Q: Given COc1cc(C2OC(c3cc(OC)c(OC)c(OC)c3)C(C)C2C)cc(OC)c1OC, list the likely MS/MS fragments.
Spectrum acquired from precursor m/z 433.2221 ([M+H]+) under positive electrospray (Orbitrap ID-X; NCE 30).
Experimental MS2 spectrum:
# strong, over 30%
181.0862 [C10H13O3+]; 209.1175 [C12H17O3+]; 216.1149 [C14H16O2+]; 247.1330 [C15H19O3+]
# medium, 5 to 30%
154.0624 [C8H10O3+]; 166.0627 [C9H10O3+]; 169.0862 [C9H13O3+]; 173.0965 [C12H13O+]; 195.0654 [C10H11O4+]; 195.1019 [C11H15O3+]; 197.0811 [C10H13O4+]; 217.1228 [C14H17O2+]; 232.1098 [C14H16O3+]; 265.1435 [C15H21O4+]
# weak, up to 5%
187.1122 [C13H15O+]; 194.0939 [C11H14O3+]; 221.1178 [C13H17O3+]; 225.1125 [C12H17O4+]; 237.1488 [C14H21O3+]
